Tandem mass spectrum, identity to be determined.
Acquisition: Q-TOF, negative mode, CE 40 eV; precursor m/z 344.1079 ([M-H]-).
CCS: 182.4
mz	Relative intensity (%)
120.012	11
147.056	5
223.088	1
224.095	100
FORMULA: C17H19N3O3S
SMILES: CCc1cnccc1NC(=O)c1cccc(S(=O)(=O)NC2CC2)c1
